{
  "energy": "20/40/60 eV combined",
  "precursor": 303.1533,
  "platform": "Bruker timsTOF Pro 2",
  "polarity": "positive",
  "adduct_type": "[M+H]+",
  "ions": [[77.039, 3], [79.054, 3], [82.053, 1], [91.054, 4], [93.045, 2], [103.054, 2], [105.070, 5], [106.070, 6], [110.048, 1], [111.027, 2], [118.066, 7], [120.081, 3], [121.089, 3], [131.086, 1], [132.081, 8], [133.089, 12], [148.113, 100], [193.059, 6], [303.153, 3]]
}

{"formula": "C17H22N2OS", "smiles": "Cc1ccc(NC(C)C(=O)NCCc2cccs2)cc1C"}
